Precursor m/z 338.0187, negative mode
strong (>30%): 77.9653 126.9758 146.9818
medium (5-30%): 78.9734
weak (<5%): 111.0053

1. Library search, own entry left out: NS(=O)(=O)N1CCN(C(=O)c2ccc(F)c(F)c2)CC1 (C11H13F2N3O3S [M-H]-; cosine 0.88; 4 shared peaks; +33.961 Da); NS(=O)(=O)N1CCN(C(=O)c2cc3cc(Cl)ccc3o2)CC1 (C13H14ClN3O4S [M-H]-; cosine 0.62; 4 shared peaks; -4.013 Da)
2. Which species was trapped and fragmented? [M-H]-
3. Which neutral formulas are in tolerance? C13H16Cl2FNO2S (-0.9 ppm), C11H12ClF2N3O3S (+1.1 ppm), C10H17Cl2F2NO3S (-4.3 ppm), C8H16ClF2N3O3S2 (-8.8 ppm); 109 CHNOPSFCl formulas within 10 ppm
4. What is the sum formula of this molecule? C11H12ClF2N3O3S
5. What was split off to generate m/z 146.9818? C5H9N3O3S
6. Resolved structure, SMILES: NS(=O)(=O)N1CCN(C(=O)c2cc(F)c(Cl)cc2F)CC1
7. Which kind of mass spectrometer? Bruker timsTOF Pro 2
8. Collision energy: 60 eV
9. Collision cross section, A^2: 173.8
